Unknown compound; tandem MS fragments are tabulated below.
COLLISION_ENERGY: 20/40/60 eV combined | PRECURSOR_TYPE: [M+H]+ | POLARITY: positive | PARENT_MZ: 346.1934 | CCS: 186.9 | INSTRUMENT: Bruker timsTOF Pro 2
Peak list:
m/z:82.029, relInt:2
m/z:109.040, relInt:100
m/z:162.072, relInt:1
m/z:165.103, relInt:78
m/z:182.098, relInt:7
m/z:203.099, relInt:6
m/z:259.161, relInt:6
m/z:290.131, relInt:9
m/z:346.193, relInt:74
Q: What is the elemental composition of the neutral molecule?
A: C19H24FN3O2
Q: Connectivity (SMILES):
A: C1(c2cccc(F)c2)CN(C(=O)c2cnn(CC(C)C)c2C)CCO1
